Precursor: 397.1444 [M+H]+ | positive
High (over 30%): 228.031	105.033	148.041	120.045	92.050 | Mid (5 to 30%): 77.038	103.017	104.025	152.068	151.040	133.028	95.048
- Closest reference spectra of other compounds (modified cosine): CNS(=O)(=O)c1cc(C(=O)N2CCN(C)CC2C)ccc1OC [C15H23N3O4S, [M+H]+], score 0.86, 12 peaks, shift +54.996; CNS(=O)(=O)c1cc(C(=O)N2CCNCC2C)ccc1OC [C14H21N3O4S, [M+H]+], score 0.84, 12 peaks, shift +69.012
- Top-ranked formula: C18H24N2O6S
- Label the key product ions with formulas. 228.031 C9H10NO4S+; 148.041 C8H6NO2+; 120.045 C7H6NO+; 105.033 C7H5O+; 104.025 C7H4O+; 103.017 C7H3O+; 92.050 C6H6N+; 77.038 C6H5+
- Are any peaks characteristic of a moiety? 105.033 = benzoyl; 77.038 = phenyl
- Proposed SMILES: CNS(=O)(=O)c1cc(C(=O)N2C(C(=O)O)CC3CCCCC32)ccc1OC
- Substance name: 1-[4-methoxy-3-(methylsulfamoyl)benzoyl]-octahydro-1H-indole-2-carboxylic acid
- MS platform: Bruker timsTOF Pro 2
- Energy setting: 60 eV
- Collision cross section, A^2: 193.1
